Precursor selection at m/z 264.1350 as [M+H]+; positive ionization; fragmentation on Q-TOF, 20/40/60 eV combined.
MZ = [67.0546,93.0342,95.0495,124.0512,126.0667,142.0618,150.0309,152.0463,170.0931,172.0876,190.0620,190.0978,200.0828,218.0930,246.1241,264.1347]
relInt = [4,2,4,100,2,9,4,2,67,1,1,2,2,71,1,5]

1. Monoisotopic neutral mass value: 263.1270
2. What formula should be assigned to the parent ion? C13H18N3O3+
3. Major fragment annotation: 218.0930 C11H12N3O2+; 170.0931 C7H12N3O2+; 124.0512 C5H6N3O+
4. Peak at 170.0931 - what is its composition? C7H12N3O2+
5. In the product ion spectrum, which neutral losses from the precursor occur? C2H6O (ethanol) to 218.0930
6. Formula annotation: C13H17N3O3
7. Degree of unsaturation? 7
8. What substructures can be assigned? ester, amide, pyrazole
9. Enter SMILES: CCOC(=O)c1cn(C)nc1NC(=O)C1CC=CC1
10. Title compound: ethyl 3-(cyclopent-3-ene-1-amido)-1-methyl-1H-pyrazole-4-carboxylate
